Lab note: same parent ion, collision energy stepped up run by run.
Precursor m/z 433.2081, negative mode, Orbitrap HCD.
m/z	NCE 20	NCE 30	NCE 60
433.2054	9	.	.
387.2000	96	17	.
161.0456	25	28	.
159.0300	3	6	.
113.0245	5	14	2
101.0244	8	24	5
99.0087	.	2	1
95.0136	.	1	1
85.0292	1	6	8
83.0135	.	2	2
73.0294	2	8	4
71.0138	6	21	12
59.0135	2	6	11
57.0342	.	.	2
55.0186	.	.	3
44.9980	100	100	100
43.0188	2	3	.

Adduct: [M+HCOO]-
Formula: C19H32O8
Class: Lipids and lipid-like molecules > Prenol lipids > Terpene glycosides
Smiles: C(CC1=C(C)C(OC2OC(CO)C(O)C(O)C2O)C(O)CC1(C)C)C(C)=O
